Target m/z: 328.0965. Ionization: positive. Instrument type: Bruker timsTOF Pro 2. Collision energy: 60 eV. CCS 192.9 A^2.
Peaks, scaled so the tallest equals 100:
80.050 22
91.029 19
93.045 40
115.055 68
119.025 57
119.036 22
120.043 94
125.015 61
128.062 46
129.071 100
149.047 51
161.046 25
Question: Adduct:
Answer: [M+H]+
Question: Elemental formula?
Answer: C16H14ClN5O
Question: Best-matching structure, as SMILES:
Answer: O=C(NC1CC(c2ccc(Cl)cc2)C1)c1cnc2[nH]nnc2c1
